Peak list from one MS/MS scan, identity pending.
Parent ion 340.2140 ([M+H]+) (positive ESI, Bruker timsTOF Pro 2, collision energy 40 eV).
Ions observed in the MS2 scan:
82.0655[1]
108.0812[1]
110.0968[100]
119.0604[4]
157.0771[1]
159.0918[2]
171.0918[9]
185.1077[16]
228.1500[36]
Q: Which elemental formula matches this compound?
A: C19H25N5O
Q: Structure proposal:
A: CC(C)c1noc(C(C)N2CCC(c3nc4ccccc4[nH]3)CC2)n1
